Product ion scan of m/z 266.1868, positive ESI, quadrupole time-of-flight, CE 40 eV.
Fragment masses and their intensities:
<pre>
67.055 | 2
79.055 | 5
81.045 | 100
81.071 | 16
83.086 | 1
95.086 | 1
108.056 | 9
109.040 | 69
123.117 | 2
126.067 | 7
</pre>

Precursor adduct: [M+H]+. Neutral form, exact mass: 265.1790. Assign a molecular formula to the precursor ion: C14H24N3O2+. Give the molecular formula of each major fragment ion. 109.040 C5H5N2O+; 81.071 C6H9+; 81.045 C4H5N2+. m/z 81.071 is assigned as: C6H9+. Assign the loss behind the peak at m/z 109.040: C9H19NO. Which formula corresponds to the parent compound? C14H23N3O2. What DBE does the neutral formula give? 5. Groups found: amide, alcohol, pyrazole. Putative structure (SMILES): C(C)(CO)(NC(=O)Cc1ccn[nH]1)C1CCCCC1.
